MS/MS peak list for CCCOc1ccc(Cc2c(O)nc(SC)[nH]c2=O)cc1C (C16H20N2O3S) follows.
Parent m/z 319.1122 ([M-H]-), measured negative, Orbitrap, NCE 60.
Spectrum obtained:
41.0139 → 13 | 41.9979 → 12 CNO- | 57.9749 → 7 | 68.9975 → 16 | 78.0215 → 8 C4H2N2- | 95.0242 → 8 C4H3N2O- | 96.0083 → 8 C4H2NO2- | 107.0493 → 30 C7H7O- | 123.0190 → 92 C5H3N2O2- | 132.0570 → 6 C9H8O- | 158.0597 → 30 | 159.0438 → 31 | 169.0393 → 9 | 173.0230 → 11 | 183.0548 → 100 C11H7N2O- | 184.0627 → 69 C11H8N2O- | 215.0444 → 11 | 227.1174 → 30 C14H15N2O- | 229.0600 → 42 C12H9N2O3- | 230.0678 → 32 C12H10N2O3-
